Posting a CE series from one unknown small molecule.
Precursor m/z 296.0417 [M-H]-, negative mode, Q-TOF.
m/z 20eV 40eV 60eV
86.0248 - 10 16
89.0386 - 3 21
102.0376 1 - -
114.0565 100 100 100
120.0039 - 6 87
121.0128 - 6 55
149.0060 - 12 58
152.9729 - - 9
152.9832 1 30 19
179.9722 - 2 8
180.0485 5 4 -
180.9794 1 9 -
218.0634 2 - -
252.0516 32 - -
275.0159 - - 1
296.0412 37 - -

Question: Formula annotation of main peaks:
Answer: 252.0516 C12H14NOS2-, 152.9832 C7H5S2-, 149.0060 C8H5OS-, 121.0128 C7H5S-, 120.0039 C7H4S-, 114.0565 C5H8NO2-, 86.0248 C3H4NO2-
Question: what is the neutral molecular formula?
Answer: C13H15NO3S2
Question: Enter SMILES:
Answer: c12ccsc1CCSC2C(=O)N(CC(=O)O)C1CC1
